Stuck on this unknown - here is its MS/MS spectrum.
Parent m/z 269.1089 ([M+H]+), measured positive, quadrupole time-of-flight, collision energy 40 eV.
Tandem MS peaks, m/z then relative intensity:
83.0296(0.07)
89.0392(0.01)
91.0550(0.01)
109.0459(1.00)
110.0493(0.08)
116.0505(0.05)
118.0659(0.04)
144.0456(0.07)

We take [M+H]+, so the intact neutral weighs 269.1089 - 1.0073 = 268.1016 Da.
formula_candidates=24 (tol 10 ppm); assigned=C16H13FN2O; error=+1.6 ppm; rdbe=11
MS2 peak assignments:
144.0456 C9H6NO+, loss of C7H8FN
109.0459 C7H6F+, loss of C9H8N2O; fluorobenzyl
For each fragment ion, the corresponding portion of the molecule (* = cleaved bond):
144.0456 *C(=O)c1ccc2cc[nH]c2c1
109.0459 *Cc1ccc(F)cc1
With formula C16H13FN2O, the structure that explains the spectrum is c1(C(=O)NCc2ccc(F)cc2)ccc2cc[nH]c2c1.
